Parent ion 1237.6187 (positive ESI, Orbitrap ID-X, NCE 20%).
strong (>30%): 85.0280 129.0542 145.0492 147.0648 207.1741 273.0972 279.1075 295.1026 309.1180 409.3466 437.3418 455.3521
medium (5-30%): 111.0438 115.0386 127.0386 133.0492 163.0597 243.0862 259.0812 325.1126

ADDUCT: [M+H]+
FORMULA: C59H96O27
NAME: Cauloside F
SMILES: CC1OC(OCC2OC(OCC3OC(OC(=O)C45CCC(C)(C)CC4C4=CCC6C7(C)CCC(OC8OCC(O)C(O)C8OC8OC(CO)C(O)C(O)C8O)C(C)(CO)C7CCC6(C)C4(C)CC5)C(O)C(O)C3O)C(O)C(O)C2O)C(O)C(O)C1O
MAIN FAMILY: Ranunculaceae
